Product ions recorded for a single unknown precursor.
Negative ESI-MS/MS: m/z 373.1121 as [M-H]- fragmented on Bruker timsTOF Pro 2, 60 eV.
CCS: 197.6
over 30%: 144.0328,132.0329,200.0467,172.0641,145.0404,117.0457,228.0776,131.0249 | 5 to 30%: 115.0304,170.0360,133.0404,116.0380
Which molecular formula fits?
C18H16F2N4O3
Tentative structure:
FC(F)Oc1ccc(CNC(=O)c2ccc3c(c2)[nH]c(=O)n3C2CC2)nc1
